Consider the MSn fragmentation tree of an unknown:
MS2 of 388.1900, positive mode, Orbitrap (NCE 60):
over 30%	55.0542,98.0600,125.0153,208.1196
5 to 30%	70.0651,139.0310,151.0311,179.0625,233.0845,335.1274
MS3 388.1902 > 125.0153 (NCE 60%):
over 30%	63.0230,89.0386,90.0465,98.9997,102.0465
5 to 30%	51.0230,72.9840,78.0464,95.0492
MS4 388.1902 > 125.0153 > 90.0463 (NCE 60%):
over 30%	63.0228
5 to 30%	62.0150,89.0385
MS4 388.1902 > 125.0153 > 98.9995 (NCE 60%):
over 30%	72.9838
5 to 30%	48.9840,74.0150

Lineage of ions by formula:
C20H27ClN5O+ -(C13H21N5O)-> C7H6Cl+ -(Cl)-> C7H6+
C20H27ClN5O+ -(C13H21N5O)-> C7H6Cl+ -(C2H2)-> C5H4Cl+
Adduct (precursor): [M+H]+. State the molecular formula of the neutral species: C20H26ClN5O. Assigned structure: Cn1c(C(=O)N2CCCC2)nnc1N1CCC(C)(c2cccc(Cl)c2)CC1.
